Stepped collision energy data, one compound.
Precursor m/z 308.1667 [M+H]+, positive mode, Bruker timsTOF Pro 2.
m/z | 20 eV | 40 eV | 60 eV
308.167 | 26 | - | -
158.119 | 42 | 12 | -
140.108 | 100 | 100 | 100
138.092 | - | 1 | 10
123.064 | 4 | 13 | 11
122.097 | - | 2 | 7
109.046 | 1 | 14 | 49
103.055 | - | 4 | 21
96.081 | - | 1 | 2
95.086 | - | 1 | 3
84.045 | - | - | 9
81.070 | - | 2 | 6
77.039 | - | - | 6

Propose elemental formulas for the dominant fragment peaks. 158.119 C8H16NO2+; 140.108 C8H14NO+; 109.046 C7H6F+. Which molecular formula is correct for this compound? C17H22FNO3. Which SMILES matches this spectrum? O=C(O)CCC1CCCCN1C(=O)CCc1ccc(F)cc1. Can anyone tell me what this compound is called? 3-{1-[3-(4-fluorophenyl)propanoyl]piperidin-2-yl}propanoic acid.
